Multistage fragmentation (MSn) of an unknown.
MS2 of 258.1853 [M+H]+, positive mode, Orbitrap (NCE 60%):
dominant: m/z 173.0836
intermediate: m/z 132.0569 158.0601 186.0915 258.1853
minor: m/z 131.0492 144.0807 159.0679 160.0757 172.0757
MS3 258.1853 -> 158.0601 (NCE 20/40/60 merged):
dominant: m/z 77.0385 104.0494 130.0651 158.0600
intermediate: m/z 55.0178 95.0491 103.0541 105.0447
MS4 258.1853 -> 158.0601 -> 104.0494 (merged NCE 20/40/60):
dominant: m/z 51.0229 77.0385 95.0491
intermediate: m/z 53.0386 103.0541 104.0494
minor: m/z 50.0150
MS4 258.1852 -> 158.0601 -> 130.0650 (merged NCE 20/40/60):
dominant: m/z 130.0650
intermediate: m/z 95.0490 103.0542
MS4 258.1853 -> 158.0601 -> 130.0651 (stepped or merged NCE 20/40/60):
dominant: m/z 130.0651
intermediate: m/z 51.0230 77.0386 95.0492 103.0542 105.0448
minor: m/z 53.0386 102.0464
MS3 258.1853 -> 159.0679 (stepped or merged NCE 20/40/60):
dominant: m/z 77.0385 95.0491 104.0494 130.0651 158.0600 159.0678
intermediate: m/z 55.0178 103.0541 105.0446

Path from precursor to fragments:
C17H24NO+ -(C7H16)-> C10H8NO+ -(C3H2O)-> C7H6N+
C17H24NO+ -(C7H16)-> C10H8NO+ -(CO)-> C9H8N+
C17H24NO+ -(C7H16)-> C10H8NO+ -(CO)-> C9H8N+
C17H24NO+ -(C7H15)-> C10H9NO+
1. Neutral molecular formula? C17H23NO
2. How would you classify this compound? Organoheterocyclic compounds > Quinolines and derivatives
3. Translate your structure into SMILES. c1cccc2c(=O)cc(CCCCCCC)n(C)c12
4. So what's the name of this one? Schinifoline
